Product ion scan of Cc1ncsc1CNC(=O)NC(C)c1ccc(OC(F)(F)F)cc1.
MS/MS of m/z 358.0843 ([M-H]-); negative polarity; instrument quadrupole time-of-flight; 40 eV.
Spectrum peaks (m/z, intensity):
large, >30%: 70.995 84.990 98.007 161.020
medium, 5-30%: 100.019 100.024 125.016 126.003 127.031 127.033 144.045 215.020
